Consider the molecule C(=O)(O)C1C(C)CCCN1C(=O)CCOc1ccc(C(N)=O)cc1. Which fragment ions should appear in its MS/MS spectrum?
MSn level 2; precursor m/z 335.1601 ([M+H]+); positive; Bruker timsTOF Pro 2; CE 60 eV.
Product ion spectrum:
**Major (above 30% of base peak)** 98.097 [C6H12N+]	142.087 [C7H12NO2+]
**Moderate (5-30%)** 70.066 [C4H8N+]	107.050 [C7H7O+]	79.055 [C6H7+]	103.018 [C7H3O+]
**Minor (below 5%)** 198.114 [C10H16NO3+]	77.039 [C6H5+]	121.029 [C7H5O2+]	96.081 [C6H10N+]	75.023 [C6H3+]	170.116 [C9H16NO2+]
